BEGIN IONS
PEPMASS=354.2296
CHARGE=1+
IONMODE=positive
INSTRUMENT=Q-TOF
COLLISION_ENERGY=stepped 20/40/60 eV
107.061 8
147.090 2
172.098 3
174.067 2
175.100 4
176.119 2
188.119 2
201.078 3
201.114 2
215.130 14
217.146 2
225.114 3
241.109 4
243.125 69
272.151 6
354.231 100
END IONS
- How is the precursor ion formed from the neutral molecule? [M+H]+
- Formula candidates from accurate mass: C20H27N5O (+2.2 ppm), C15H27F4N5 (+5.8 ppm), C18H37Cl2NO (-8.2 ppm), C20H32FNOS (+9.8 ppm); 22 CHNOPSFCl formulas within 10 ppm
- Elemental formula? C20H27N5O
- Major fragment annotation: 272.151 C14H18N5O+, 243.125 C13H15N4O+, 241.109 C13H13N4O+, 215.130 C12H15N4+, 175.100 C9H11N4+, 107.061 C6H7N2+
- Structure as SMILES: Cc1cc(C)nc(-n2cc(C(=O)N3CC4C(C3)C4(C)C)c(C(C)C)n2)n1
